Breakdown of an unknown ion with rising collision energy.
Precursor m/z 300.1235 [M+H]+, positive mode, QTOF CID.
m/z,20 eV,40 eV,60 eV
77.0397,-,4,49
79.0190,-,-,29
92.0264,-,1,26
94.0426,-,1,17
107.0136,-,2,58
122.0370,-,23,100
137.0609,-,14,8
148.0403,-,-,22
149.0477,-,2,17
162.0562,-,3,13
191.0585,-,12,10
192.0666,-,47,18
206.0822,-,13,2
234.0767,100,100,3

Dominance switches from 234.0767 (C12H12NO4+) to 122.0370 (C7H6O2+) across the collision energy range.
FORMULA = C17H17NO4
SMILES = COc1cc(OC)cc(N2C(=O)C3C4C=CC(C4)C3C2=O)c1
NAME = 4-(3,5-dimethoxyphenyl)-4-azatricyclo[5.2.1.0,2,6]dec-8-ene-3,5-dione
